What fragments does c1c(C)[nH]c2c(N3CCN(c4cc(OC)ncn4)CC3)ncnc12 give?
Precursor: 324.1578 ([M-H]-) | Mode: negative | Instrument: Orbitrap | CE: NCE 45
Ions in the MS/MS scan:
s (>30%):
173.082 [C9H9N4-] / 124.051 [C5H6N3O-]
m (5-30%):
199.098 [C11H11N4-] / 109.027
w (<5%):
324.157 [C16H18N7O-] / 255.099 / 150.066 [C7H8N3O-] / 127.062
